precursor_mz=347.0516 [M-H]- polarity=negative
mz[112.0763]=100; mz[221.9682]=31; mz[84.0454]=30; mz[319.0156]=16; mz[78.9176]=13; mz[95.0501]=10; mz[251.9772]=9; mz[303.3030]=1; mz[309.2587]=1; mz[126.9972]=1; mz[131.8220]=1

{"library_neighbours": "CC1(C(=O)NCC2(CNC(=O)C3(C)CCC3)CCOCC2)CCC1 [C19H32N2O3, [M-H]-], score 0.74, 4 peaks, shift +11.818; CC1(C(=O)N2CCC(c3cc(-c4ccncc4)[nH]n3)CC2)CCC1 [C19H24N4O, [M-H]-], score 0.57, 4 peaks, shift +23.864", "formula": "C15H17BrN4O", "diagnostic_ions": "78.9176 = bromide", "name": "N-{[3-(4-bromophenyl)-1H-1,2,4-triazol-5-yl]methyl}-1-methylcyclobutane-1-carboxamide", "smiles": "CC1(C(=O)NCc2nc(-c3ccc(Br)cc3)n[nH]2)CCC1", "instrument": "Bruker timsTOF Pro 2", "collision_energy": "60 eV", "ccs": "183.0"}
